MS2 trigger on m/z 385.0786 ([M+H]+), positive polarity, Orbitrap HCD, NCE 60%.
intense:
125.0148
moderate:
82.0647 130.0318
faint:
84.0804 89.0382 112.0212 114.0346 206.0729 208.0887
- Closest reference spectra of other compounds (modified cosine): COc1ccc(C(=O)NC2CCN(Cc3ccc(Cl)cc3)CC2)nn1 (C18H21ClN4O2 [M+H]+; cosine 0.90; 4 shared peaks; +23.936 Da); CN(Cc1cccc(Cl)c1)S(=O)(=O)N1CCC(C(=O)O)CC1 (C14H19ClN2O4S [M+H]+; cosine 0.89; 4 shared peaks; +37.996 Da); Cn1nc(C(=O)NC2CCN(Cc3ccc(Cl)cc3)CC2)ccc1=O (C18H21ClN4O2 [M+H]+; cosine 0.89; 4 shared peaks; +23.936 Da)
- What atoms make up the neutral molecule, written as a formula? C17H18ClFN2O3S
- What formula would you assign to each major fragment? 130.0318 C5H8NOS+; 82.0647 C5H8N+
- Anyone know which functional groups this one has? sulfonamide, benzene ring, pyridine, pyrrolidine, aryl fluoride, aryl chloride
- Structure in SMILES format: O=S(=O)(Cc1cccc(Cl)c1)N1CCC(COc2ccc(F)cn2)C1
